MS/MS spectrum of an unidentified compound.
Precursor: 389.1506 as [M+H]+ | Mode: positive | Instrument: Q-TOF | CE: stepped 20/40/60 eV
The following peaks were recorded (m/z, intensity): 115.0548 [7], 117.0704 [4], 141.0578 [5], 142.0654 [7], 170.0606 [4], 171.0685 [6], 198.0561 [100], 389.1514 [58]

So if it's [M+H]+, the molecule itself is 389.1506 - 1.0073 = 388.1433 Da.
10 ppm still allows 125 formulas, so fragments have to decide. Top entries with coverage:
C20H21FN2O5 -0.3 ppm, 100%
C16H20N8O2S +0.9 ppm, 100%
C23H20N2O4 +2.6 ppm, 100%
Result: C23H20N2O4 (+2.6 ppm, RDBE 15). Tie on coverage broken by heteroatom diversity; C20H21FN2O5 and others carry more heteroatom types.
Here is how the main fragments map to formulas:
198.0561 C12H8NO2+, loss of C11H13NO2
171.0685 C11H9NO+, loss of C12H12NO3
170.0606 C11H8NO+, loss of C12H13NO3
142.0654 C10H8N+, loss of C13H13NO4
141.0578 C10H7N+, loss of C13H14NO4
117.0704 C9H9+, loss of C14H12N2O4
115.0548 C9H7+, loss of C14H14N2O4
Substructures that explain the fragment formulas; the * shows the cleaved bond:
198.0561 *C(=O)c1ccc(Oc2cccnc2)cc1
171.0685 *c1ccc(Oc2cccnc2)cc1
170.0606 *c1ccc(Oc2cccnc2)cc1
Identified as O=C(c1ccc(Oc2cccnc2)cc1)N1CCCC1c1ccc2c(c1)OCO2 (molecular formula C23H20N2O4).
